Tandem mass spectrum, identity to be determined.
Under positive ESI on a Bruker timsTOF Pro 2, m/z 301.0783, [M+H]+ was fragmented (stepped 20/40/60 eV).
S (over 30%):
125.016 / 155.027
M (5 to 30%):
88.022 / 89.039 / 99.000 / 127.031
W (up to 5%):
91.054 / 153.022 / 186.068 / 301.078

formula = C13H17ClN2O2S
smiles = COc1ccc(Cl)cc1CN(C)C(=O)C1CSCN1
